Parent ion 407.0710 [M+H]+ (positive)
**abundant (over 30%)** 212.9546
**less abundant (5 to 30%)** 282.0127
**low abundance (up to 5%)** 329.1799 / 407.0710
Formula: C17H19BrN4O3
Fragments: 282.0127 C12H13BrNO2+, 212.9546 C8H6BrO2+
Smiles: COc1ccc(Br)c(C(=O)N2CCC(n3cc(NC(C)=O)cn3)C2)c1
Instrument: Orbitrap ID-X
Collision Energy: NCE 30%
